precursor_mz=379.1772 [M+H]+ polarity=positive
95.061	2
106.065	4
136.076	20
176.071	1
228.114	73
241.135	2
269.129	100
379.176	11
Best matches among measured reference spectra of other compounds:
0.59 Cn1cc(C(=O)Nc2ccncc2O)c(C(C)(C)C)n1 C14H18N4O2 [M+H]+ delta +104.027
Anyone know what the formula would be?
C21H22N4O3
Peak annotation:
269.129 C16H17N2O2+, 228.114 C13H14N3O+, 136.076 C8H10NO+, 106.065 C7H8N+
Anyone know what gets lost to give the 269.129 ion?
C5H6N2O
Best-matching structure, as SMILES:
COc1cccc(NC(=O)CN(Cc2nc(C3CC3)no2)c2ccccc2)c1
Which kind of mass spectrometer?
Bruker timsTOF Pro 2
CE:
20 eV
CCS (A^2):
192.2
